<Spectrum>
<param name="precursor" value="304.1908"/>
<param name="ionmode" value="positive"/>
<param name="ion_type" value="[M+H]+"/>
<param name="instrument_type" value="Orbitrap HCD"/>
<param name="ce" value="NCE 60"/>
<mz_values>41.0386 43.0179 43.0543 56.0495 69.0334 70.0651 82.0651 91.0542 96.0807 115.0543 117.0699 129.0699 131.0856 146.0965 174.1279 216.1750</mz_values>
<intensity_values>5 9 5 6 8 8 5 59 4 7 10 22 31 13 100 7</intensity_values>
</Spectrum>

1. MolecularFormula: C18H25NO3
2. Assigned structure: CC(=O)OC(C)(C)C(=O)N1CCCCC(c2ccccc2)C1
